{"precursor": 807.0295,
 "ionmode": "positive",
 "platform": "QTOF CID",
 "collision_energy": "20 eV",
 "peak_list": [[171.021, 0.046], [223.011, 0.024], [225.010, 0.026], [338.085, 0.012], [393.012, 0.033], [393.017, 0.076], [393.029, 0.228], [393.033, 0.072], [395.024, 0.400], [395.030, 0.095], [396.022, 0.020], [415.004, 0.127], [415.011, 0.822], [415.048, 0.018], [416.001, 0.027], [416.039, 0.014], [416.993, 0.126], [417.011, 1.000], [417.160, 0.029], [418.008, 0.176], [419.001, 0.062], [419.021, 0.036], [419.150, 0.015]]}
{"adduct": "[2M+Na]+", "neutral_mass": "392.0194", "formula": "C17H17BrN2O2S", "fragments": "171.021 C6H7N2O2S+", "name": "N2-[(4-bromophenyl)(cyclobutyl)methyl]thiophene-2,4-dicarboxamide", "smiles": "NC(=O)c1csc(C(=O)NC(c2ccc(Br)cc2)C2CCC2)c1"}
